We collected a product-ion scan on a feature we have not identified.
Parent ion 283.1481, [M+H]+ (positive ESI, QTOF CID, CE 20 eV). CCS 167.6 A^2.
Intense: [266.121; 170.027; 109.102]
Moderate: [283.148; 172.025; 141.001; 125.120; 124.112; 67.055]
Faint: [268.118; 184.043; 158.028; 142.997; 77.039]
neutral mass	282.1402
fragments	266.121 C14H20NO2S+; 170.027 C7H8NO2S+; 158.028 C6H8NO2S+; 141.001 C6H5O2S+; 125.120 C8H15N+; 124.112 C8H14N+; 109.102 C8H13+; 67.055 C5H7+
formula	C14H22N2O2S
groups	primary amine, sulfonamide, benzene ring
smiles	O=S(=O)(NCC1(N)CCCCCC1)c1ccccc1
